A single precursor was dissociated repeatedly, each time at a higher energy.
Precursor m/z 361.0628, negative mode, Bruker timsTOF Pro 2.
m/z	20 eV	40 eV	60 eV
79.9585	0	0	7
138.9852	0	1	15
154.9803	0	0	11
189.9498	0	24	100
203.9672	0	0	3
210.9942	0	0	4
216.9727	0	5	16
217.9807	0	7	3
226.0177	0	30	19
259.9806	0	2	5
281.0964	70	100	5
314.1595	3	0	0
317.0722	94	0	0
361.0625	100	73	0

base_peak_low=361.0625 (C14H18ClN2O5S-); base_peak_high=189.9498 (C6H3ClO3S-)
ADDUCT	[M-H]-
FRAGMENTS	317.0722 C13H18ClN2O3S-; 281.0964 C13H17N2O3S-; 226.0177 C9H8NO4S-; 189.9498 C6H3ClO3S-; 154.9803 C6H3O3S-; 138.9852 C6H3O2S-
FORMULA	C14H19ClN2O5S
NAME	2-chloro-4-{[1-(morpholin-4-yl)propan-2-yl]sulfamoyl}benzoic acid
SMILES	CC(CN1CCOCC1)NS(=O)(=O)c1ccc(C(=O)O)c(Cl)c1
